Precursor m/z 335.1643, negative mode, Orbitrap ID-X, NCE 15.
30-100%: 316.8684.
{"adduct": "[M+Cl]-", "candidate_formulas": "C17H24N4O (-0.4 ppm), C17H32S2 (+1.2 ppm), C9H26ClFN8 (-1.3 ppm), C12H24F4N4 (+4.0 ppm); 7 CHNOPSFCl formulas within 5 ppm", "formula": "C17H24N4O"}
